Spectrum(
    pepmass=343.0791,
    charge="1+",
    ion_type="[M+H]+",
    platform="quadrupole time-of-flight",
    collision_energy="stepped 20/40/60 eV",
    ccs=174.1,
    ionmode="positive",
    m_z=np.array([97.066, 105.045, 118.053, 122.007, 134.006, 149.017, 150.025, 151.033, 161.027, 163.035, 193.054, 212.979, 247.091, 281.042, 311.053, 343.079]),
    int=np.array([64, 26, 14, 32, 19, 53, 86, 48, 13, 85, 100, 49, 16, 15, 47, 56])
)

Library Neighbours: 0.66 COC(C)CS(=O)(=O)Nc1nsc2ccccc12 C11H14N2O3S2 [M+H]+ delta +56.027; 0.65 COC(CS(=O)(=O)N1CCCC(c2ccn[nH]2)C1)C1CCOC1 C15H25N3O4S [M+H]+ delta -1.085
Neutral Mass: 342.0708
Formula: C14H18N2O4S2
Smiles: COC(CS(=O)(=O)Nc1nsc2ccccc12)C1CCOC1
